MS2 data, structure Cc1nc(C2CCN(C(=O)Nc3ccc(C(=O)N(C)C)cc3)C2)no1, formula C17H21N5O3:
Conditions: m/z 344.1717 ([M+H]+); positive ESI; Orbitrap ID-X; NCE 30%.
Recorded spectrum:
# big peaks [> 30 %]
138.066 [C6H8N3O+],180.077 [C8H10N3O2+],191.081 [C10H11N2O2+],198.087
# mid-size peaks [5–30 %]
95.060 [C5H7N2+],137.071 [C7H9N2O+],146.023 [C8H4NO2+],154.097 [C7H12N3O+]
